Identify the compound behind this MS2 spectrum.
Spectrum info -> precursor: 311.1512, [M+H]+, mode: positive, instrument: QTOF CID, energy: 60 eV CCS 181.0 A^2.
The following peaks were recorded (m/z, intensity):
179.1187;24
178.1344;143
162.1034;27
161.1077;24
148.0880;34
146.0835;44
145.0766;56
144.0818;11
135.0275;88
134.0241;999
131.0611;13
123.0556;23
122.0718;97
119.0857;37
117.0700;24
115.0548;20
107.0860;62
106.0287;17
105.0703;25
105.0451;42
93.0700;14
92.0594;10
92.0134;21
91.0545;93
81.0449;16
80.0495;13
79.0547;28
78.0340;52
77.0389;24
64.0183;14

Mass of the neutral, [M+H]+ basis: 311.1512 - 1.0073 = 310.1439 Da
Candidates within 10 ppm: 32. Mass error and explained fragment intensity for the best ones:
C14H19FN4O3 -0.6 ppm, 93%
C10H18N10S +0.8 ppm, 89%
C15H23N2O3P -2.3 ppm, 80%
C17H18N4O2 +3.1 ppm, 93%
C14H22N4O2S -7.8 ppm, 93%
Tie-break: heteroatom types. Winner C17H18N4O2 (+3.1 ppm, RDBE 11); runner-up C14H19FN4O3 needs more element kinds.
Fragments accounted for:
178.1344 C10H16N3+, loss of C7H3NO2
148.0880 C8H10N3+, loss of C9H9NO2
146.0835 C9H10N2+, loss of C8H9N2O2
145.0766 C9H9N2+, loss of C8H10N2O2
134.0241 C7H4NO2+, loss of C10H15N3
122.0718 C6H8N3+, loss of C11H11NO2
105.0451 C6H5N2+, loss of C11H14N2O2
78.0340 C5H4N+, loss of C12H15N3O2
Matched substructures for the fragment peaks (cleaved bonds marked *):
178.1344 *Nc1ncc2c(n1)CCC(C)(C)C2
134.0241 *C(=O)c1cc(C#N)oc1C
Assigned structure Cc1oc(C#N)cc1C(=O)Nc1ncc2c(n1)CCC(C)(C)C2; molecular formula C17H18N4O2.
